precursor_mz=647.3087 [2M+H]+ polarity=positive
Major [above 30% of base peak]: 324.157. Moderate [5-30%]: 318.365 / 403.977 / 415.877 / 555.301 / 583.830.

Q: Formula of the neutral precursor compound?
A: C16H17N7O
Q: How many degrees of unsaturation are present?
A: 12
Q: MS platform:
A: Bruker timsTOF Pro 2
Q: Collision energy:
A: 40 eV
Q: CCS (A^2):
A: 239.9
